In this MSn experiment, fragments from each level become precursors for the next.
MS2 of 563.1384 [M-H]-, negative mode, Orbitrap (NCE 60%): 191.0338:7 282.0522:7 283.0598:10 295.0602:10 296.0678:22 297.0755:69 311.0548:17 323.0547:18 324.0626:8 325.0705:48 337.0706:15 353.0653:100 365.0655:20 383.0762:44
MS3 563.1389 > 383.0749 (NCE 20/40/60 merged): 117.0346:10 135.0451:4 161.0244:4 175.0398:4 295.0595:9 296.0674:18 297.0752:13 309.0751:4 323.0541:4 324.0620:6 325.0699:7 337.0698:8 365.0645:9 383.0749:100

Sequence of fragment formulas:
C26H27O14- -(C6H12O6)-> C20H15O8-
- Molecular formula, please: C26H28O14
- What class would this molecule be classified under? Flavonoids / Flavonoid glycosides
- Compound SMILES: O=c1cc(-c2ccc(O)cc2)oc2c(C3OCC(O)C(O)C3O)c(O)c(C3OC(CO)C(O)C(O)C3O)c(O)c12
- So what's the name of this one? Vicenin 3
